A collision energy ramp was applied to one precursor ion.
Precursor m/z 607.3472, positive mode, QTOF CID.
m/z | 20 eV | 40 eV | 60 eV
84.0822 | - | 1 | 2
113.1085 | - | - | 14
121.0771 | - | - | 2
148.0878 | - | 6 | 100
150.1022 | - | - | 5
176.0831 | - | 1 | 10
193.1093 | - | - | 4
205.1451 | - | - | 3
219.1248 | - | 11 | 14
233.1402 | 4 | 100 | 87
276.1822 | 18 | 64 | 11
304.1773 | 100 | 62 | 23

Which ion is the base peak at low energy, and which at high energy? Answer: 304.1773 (C15H22N5O2+) and 148.0878 (C8H10N3+), respectively.
In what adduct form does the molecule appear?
[2M+H]+
MS2 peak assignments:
304.1773 C15H22N5O2+, 276.1822 C14H22N5O+, 233.1402 C12H17N4O+, 219.1248 C11H15N4O+, 176.0831 C9H10N3O+, 148.0878 C8H10N3+, 113.1085 C6H13N2+
What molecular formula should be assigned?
C15H21N5O2
Compound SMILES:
C(c1cc(-c2cnn(C)c2C)no1)N1CCCNC(=O)C1C
